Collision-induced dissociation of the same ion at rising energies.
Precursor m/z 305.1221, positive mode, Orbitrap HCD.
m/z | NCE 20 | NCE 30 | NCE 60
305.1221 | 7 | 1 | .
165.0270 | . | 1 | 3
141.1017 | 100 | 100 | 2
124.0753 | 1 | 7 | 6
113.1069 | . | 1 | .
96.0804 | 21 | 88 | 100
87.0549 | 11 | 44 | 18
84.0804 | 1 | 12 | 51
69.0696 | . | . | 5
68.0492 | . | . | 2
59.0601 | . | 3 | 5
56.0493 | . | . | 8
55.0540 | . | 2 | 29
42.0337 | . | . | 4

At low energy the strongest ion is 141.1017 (C7H13N2O+), but at high energy 96.0804 (C6H10N+) outgrows it.
Which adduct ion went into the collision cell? [M+H]+
Major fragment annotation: 141.1017 C7H13N2O+; 96.0804 C6H10N+; 87.0549 C3H7N2O+; 84.0804 C5H10N+; 55.0540 C4H7+
Assigned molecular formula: C12H15F3N4O2
Structure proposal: NC(=O)CN1CCC(Oc2nccc(C(F)(F)F)n2)CC1
